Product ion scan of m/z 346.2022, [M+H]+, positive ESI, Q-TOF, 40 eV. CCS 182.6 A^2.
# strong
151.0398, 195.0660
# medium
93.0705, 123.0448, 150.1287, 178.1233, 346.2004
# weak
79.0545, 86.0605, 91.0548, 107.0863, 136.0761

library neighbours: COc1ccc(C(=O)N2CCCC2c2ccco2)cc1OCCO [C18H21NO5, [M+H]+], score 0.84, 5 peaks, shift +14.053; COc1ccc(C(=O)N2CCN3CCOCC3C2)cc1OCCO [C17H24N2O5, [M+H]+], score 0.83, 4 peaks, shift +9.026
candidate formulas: C15H30F3NO2S (0.0 ppm), C20H27NO4 (+2.7 ppm), C14H29F2NO6 (-4.0 ppm); 28 CHNOPSFCl formulas within 10 ppm
formula: C20H27NO4
precursor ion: C20H28NO4+
fragments: 195.0660 C10H11O4+, 178.1233 C11H16NO+, 151.0398 C8H7O3+, 150.1287 C10H16N+, 93.0705 C7H9+
rdbe: 8
name: 2-(5-{2-azaspiro[5.5]undec-8-ene-2-carbonyl}-2-methoxyphenoxy)ethan-1-ol
smiles: COc1ccc(C(=O)N2CCCC3(CC=CCC3)C2)cc1OCCO
